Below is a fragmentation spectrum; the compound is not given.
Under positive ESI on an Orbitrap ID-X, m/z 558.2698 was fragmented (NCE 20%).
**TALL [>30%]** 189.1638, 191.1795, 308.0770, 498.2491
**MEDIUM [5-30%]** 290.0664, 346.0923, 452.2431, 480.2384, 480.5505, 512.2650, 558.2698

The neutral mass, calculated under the [M+H]+ assumption, is 558.2698 - 1.0073 = 557.2625 Da.
158 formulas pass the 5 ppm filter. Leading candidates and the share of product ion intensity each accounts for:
C26H35F4N5O4 0.0 ppm, 98%
C30H39NO9 +0.1 ppm, 98%
C25H44N5O3PS2 +0.4 ppm, 98%
C25H36N9O4P -0.5 ppm, 98%
C26H36ClN9O3 -0.8 ppm, 98%
Equal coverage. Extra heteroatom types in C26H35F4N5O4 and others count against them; C30H39NO9 stands (+0.1 ppm, RDBE 12).
Which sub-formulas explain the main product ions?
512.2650 C29H38NO7+, loss of formic acid (or H2O + CO) (CH2O2)
498.2491 C28H36NO7+, loss of acetic acid (C2H4O2)
480.2384 C28H34NO6+, loss of C2H6O3
452.2431 C27H34NO5+, loss of C3H6O4
346.0923 C17H16NO7+, loss of C13H24O2
308.0770 C14H14NO7+, loss of C16H26O2
290.0664 C14H12NO6+, loss of C16H28O3
191.1795 C14H23+, loss of C16H17NO9
189.1638 C14H21+, loss of C16H19NO9
Fragment-to-structure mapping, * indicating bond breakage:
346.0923 *C(C)C1(*)Cc2c(O)cc3c(c2O1)CN(C(CCC(=O)O)C(=O)O)C3=O
308.0770 *Cc1c(O)cc2c(c1O*)CN(C(CCC(=O)O)C(=O)O)C2=O
290.0664 *Cc1c(O)cc2c(c1*)CN(C(CCC(=O)O)C(=O)O)C2=O
In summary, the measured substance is CC(=O)OC1CCC2(C)C(CCC(C)C23Cc2c(O)cc4c(c2O3)CN(C(CCC(=O)O)C(=O)O)C4=O)C1(C)C, of composition C30H39NO9.
Structural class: Amino acids, peptides, and analogues
